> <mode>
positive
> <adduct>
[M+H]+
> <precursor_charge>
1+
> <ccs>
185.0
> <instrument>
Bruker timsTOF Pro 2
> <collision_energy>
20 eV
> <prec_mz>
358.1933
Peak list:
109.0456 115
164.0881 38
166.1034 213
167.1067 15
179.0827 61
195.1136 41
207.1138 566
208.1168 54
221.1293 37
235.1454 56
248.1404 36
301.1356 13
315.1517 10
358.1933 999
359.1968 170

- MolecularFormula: C20H24FN3O2
- Proposed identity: ethyl 6-{4-[(4-fluorophenyl)methyl]-1,4-diazepan-1-yl}pyridine-3-carboxylate
- Which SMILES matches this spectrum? CCOC(=O)c1ccc(N2CCCN(Cc3ccc(F)cc3)CC2)nc1
